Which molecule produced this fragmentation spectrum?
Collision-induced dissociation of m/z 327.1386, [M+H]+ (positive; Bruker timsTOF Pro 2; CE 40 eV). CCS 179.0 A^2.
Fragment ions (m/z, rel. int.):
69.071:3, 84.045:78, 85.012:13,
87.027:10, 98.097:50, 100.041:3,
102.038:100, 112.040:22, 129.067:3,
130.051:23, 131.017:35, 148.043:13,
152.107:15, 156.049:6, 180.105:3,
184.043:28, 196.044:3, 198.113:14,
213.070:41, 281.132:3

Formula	C15H22N2O4S
Smiles	O=C(NC1(C(=O)O)CCSC1)C1CC(=O)N(C2CCCC2)C1
